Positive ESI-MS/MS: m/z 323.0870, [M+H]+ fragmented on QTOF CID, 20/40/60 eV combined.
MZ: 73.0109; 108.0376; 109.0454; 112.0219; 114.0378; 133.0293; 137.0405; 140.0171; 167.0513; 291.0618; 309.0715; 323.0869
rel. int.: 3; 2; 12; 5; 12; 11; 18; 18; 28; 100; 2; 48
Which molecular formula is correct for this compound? C15H15FN2O3S
Enter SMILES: COC(=O)c1ccc(F)c(CNC(=O)c2sc(C)nc2C)c1
